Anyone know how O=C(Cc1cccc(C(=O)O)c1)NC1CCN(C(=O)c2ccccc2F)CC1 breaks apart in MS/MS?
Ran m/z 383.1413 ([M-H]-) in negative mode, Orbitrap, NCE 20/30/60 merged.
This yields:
strong (>30%): 91.0547 [C7H7-] 135.0445 [C8H7O2-] 383.1413 [C21H20FN2O4-]
medium (5-30%): 145.0401
weak (<5%): 117.0341 [C8H5O-] 201.1025 [C12H13N2O-] 319.1446 [C20H19N2O2-] 339.1512 [C20H20FN2O2-]
